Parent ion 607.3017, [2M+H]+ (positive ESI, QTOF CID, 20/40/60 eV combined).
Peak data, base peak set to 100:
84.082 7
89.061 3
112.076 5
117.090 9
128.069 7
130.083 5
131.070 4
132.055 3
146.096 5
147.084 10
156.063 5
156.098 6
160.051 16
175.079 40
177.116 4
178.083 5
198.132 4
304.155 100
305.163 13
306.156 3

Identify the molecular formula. C17H21NO4
Parent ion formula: C34H43N2O8+
Label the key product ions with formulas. 304.155 C17H22NO4+, 177.116 C11H15NO+, 160.051 C10H8O2+, 146.096 C10H12N+, 128.069 C6H10NO2+, 117.090 C6H13O2+, 112.076 C6H10NO+, 84.082 C5H10N+
What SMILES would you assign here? C1CC(C)(C(=O)O)CN1C(=O)C1CC1c1cccc(OC)c1
